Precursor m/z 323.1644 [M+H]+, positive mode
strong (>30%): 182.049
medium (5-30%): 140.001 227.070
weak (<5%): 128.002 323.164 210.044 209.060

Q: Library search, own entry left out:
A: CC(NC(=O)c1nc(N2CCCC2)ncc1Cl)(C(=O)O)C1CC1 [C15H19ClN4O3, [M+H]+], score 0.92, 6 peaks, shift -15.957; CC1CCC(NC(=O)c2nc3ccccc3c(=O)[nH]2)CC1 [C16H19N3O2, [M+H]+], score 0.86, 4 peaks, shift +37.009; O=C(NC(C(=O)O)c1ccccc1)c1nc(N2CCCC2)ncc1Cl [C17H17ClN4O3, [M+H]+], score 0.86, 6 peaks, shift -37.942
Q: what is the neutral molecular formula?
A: C16H23ClN4O
Q: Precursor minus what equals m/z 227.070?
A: C7H12
Q: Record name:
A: 5-chloro-N-[(3,3-dimethylcyclobutyl)methyl]-2-(pyrrolidin-1-yl)pyrimidine-4-carboxamide
Q: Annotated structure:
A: CC1(C)CC(CNC(=O)c2nc(N3CCCC3)ncc2Cl)C1
Q: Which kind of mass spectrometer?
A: Bruker timsTOF Pro 2
Q: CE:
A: 40 eV
Q: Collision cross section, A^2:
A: 181.8
